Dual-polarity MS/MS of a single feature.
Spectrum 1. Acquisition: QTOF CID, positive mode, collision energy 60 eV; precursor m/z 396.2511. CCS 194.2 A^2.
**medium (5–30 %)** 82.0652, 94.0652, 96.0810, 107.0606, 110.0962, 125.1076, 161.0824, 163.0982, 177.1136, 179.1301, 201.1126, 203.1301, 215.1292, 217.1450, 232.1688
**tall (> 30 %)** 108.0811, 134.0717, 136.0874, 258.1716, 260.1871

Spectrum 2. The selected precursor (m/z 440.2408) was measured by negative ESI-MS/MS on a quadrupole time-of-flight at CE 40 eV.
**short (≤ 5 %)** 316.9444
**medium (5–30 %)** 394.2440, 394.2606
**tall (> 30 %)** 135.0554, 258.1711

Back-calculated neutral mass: 395.2438 from 396.2511 as [M+H]+; 395.2426 from 440.2408 as [M+HCOO]-.
formula: C21H29N7O
fragments: from the [M+H]+ precursor, 260.1871 C14H22N5+; 258.1716 C14H20N5+; 136.0874 C7H10N3+; 134.0717 C7H8N3+; 108.0811 C7H10N+
smiles: CN1CC2CN(c3cc4c(nn3)CCN(C(=O)NCC3(CC#N)CC3)C4)CC2C1
